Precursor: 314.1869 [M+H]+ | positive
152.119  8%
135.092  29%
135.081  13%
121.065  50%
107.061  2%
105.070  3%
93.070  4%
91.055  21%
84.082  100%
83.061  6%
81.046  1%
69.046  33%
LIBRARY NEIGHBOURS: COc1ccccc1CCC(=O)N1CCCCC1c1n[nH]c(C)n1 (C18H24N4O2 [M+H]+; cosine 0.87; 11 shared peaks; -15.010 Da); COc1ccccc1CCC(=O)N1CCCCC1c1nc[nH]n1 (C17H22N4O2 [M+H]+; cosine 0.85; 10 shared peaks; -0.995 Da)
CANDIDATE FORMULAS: C10H25ClFN7O (+1.0 ppm), C18H23N3O2 (+1.9 ppm), C16H28NO3P (-3.4 ppm), C13H23F4N3O (+6.1 ppm); 26 CHNOPSFCl formulas within 10 ppm
FORMULA: C18H23N3O2
FRAGMENTS: 121.065 C8H9O+, 84.082 C5H10N+, 69.046 C3H5N2+
DIAGNOSTIC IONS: 91.055 = benzyl/tropylium; 84.082 = tetrahydropyridinium (piperidine type)
GROUPS: amide, methoxy, benzene ring, piperidine, imidazole
SMILES: COc1ccccc1CCC(=O)N1CCCCC1c1ncc[nH]1
INSTRUMENT: Bruker timsTOF Pro 2
COLLISION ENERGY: 40 eV
CCS: 169.0
